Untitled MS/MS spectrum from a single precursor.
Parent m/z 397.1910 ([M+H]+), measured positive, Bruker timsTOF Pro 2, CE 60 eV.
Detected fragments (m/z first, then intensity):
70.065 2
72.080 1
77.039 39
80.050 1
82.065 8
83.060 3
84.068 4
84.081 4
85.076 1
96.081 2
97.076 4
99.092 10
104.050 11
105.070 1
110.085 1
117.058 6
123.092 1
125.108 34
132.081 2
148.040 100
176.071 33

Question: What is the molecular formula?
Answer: C18H28N4O4S
Question: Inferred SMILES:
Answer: CCN(CC)S(=O)(=O)N1CCN(CCCn2c(=O)oc3ccccc32)CC1
